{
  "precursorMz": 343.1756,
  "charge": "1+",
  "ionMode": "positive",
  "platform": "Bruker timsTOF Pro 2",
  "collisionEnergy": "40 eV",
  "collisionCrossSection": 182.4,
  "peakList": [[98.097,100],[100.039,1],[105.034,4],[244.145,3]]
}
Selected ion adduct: [M+H]+
How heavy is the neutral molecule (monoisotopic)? 342.1692
Fragment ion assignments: 105.034 C7H5O+; 98.097 C6H12N+
The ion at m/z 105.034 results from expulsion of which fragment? C11H18N4O2
Write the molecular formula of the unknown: C18H22N4O3
Which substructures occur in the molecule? amide, benzene ring
Inferred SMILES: CC(=O)NCC(=O)N1CCCCCC1c1noc(-c2ccccc2)n1
